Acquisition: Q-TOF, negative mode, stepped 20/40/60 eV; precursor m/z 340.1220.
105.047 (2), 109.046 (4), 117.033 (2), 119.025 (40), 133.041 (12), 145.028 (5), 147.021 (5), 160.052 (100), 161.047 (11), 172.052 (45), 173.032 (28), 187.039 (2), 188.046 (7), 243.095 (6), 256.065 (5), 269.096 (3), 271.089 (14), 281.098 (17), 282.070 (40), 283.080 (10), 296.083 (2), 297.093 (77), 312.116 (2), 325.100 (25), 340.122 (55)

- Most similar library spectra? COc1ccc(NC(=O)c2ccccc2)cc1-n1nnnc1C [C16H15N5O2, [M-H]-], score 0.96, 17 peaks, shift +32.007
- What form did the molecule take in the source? [M-H]-
- Proposed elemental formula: C17H16FN5O2
- DBE: 12
- Resolved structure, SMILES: COc1ccc(NC(=O)c2ccc(C)c(F)c2)cc1-n1nnnc1C
